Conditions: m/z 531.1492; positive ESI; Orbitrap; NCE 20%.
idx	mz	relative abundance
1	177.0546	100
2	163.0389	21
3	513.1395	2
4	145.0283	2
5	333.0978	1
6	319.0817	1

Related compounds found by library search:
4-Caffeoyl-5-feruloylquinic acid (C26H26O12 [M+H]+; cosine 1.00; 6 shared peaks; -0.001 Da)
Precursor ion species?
[M+H]+
Empirical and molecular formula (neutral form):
C26H26O12
Which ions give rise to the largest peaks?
177.0546 C10H9O3+, 163.0389 C9H7O3+
What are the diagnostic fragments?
163.0389 = caffeoyl acylium
What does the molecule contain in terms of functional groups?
carboxylic acid; ester; phenol; alcohol; methoxy; benzene ring
Report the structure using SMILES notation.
COc1ccc(C=CC(=O)OC2C(O)CC(O)(C(=O)O)CC2OC(=O)C=Cc2ccc(O)c(O)c2)cc1O
